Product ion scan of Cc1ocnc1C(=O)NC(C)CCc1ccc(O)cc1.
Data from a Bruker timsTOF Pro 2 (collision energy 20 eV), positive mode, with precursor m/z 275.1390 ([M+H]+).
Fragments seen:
ABUNDANT (above 30% of base peak): 107.050 [C7H7O+] 110.024 [C5H4NO2+] 127.051 [C5H7N2O2+]
LESS ABUNDANT (5-30%): 149.096 [C10H13O+] 275.140 [C15H19N2O3+]
Ion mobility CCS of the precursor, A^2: 157.8
